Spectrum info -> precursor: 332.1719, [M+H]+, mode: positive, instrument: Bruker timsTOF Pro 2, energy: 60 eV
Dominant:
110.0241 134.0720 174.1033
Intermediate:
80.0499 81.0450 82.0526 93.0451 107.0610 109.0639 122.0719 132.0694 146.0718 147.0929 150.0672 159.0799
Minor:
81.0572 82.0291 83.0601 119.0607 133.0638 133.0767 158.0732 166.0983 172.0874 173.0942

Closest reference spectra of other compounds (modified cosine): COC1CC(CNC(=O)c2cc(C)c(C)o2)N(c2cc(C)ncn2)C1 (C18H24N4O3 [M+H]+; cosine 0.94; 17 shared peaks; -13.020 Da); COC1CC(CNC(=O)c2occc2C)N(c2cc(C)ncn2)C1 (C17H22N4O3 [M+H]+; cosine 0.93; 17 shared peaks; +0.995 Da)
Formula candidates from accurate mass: C16H21N5O3 (+0.6 ppm), C9H27ClN7O2P (-1.9 ppm), C14H20F3N5O (+7.9 ppm); 35 CHNOPSFCl formulas within 10 ppm
What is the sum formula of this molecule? C16H21N5O3
What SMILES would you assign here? COC1CC(CNC(=O)c2coc(C)n2)N(c2cc(C)ncn2)C1
Compound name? N-{[(2S,4S)-4-methoxy-1-(6-methylpyrimidin-4-yl)pyrrolidin-2-yl]methyl}-2-methyl-1,3-oxazole-4-carboxamide
